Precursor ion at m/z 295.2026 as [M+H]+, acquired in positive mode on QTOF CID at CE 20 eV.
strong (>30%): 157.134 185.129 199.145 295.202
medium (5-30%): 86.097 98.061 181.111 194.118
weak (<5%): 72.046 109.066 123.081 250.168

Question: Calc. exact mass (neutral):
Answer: 294.1943
Question: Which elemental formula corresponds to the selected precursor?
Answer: C16H27N2O3+
Question: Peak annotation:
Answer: 199.145 C10H19N2O2+; 194.118 C11H16NO2+; 185.129 C9H17N2O2+; 181.111 C10H15NO2+; 157.134 C8H17N2O+; 123.081 C8H11O+; 98.061 C5H8NO+; 86.097 C5H12N+
Question: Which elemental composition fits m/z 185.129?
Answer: C9H17N2O2+
Question: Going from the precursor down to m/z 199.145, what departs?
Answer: C6H8O
Question: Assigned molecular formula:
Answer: C16H26N2O3
Question: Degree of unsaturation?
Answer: 5
Question: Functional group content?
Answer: amide, tertiary amine, morpholine, furan
Question: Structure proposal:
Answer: CCc1ccc(C2COCCN2CC(=O)NCC(C)C)o1
Question: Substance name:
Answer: 2-[3-(5-ethylfuran-2-yl)morpholin-4-yl]-N-(2-methylpropyl)acetamide
